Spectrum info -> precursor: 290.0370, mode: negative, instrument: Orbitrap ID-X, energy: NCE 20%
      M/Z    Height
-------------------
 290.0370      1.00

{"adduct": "[M-H]-", "formula": "C10H14ClN3O3S"}
